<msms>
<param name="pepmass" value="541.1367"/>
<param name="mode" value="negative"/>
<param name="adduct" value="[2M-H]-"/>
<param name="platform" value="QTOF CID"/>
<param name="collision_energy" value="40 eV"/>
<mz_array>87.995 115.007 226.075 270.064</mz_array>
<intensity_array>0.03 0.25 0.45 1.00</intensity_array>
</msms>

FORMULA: C11H14ClN3O3
FRAGMENTS: 270.064 C11H13ClN3O3-; 226.075 C10H13ClN3O-; 115.007 C4H4ClN2-
SMILES: Cn1ncc(Cl)c1C(=O)N1CCCC(C(=O)O)C1
NAME: 1-(4-chloro-1-methyl-1H-pyrazole-5-carbonyl)piperidine-3-carboxylic acid
